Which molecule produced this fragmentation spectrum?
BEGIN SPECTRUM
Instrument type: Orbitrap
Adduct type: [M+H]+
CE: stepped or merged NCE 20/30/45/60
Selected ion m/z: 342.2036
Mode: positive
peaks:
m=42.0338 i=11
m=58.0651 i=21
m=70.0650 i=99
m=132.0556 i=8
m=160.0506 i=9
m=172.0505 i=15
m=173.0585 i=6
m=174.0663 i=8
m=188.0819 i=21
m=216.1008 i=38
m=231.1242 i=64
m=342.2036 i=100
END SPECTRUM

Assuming [M+H]+, subtracting the adduct gives 342.2036 - 1.0073 = 341.1963 Da for the neutral.
Candidate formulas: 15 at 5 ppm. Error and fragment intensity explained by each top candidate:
C17H23N7O -0.2 ppm, 100%
C17H31N3S2 +1.1 ppm, 77%
C16H27F4NO2 -4.3 ppm, 97%
Only C17H23N7O explains m/z 132.0556, assigning it to C7H6N3+; C16H27F4NO2 does not.
Since C17H23N7O explains more fragment intensity than any rival, it was chosen (-0.2 ppm, RDBE 10).
Which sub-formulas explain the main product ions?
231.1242 C12H15N4O+, loss of C5H9N3
216.1008 C11H12N4O+, loss of C6H12N3
188.0819 C10H10N3O+, loss of C7H14N4
172.0505 C9H6N3O+, loss of C8H18N4
70.0650 C4H8N+, loss of C13H16N6O
58.0651 C3H8N+, loss of C14H16N6O
42.0338 C2H4N+, loss of C15H20N6O
Annotation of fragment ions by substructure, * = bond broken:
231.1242 *CN1CCN(c2cccc3[nH]c(=O)[nH]c23)CC1
216.1008 *N1CCN(c2cccc3[nH]c(=O)[nH]c23)CC1
This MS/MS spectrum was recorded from CC(C)c1n[nH]c(CN2CCN(c3cccc4[nH]c(=O)[nH]c34)CC2)n1, which has the formula C17H23N7O.
